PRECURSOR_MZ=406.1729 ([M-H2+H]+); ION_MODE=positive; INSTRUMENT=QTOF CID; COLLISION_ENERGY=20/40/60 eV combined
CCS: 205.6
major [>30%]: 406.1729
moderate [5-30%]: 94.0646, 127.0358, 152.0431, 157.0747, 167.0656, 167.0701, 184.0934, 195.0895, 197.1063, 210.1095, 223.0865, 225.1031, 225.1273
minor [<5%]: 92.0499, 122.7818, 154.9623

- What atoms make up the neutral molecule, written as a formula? C24H23F2N3O
- What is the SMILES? CC1c2cc(F)cc(F)c2CCN1C(=O)C1CCn2c(cnc2-c2ccccc2)C1
